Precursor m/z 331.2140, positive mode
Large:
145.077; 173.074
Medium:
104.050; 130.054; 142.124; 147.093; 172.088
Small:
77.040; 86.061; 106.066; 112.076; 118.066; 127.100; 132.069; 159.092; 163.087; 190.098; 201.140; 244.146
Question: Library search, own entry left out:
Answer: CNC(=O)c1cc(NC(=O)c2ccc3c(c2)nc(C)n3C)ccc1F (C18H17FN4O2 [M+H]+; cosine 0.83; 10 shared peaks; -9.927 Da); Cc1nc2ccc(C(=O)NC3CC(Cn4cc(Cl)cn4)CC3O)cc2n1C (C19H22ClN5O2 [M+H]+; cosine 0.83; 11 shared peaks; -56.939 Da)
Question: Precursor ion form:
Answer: [M+H]+
Question: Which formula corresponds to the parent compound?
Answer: C18H26N4O2
Question: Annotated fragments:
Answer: 173.074 C10H9N2O+; 172.088 C10H10N3+; 147.093 C9H11N2+; 145.077 C9H9N2+; 142.124 C8H16NO+; 130.054 C8H6N2+
Question: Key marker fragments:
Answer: 77.040 = phenyl
Question: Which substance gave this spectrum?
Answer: 1,2-dimethyl-N-[2-methyl-1-(morpholin-4-yl)propan-2-yl]-1H-1,3-benzodiazole-6-carboxamide
Question: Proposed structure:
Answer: Cc1nc2ccc(C(=O)NC(C)(C)CN3CCOCC3)cc2n1C
Question: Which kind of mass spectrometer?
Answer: Bruker timsTOF Pro 2
Question: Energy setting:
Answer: 60 eV
Question: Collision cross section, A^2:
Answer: 186.3
